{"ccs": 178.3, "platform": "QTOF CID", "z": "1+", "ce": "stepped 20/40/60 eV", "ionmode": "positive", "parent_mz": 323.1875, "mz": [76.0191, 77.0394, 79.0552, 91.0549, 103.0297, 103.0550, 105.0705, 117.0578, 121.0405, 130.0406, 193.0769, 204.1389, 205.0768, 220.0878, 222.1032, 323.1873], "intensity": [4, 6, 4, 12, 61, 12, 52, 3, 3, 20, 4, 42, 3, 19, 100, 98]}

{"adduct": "[M+H]+", "formula": "C19H22N4O", "smiles": "N#Cc1ccnc(NCc2ccccc2CN2CCC(O)CC2)c1"}
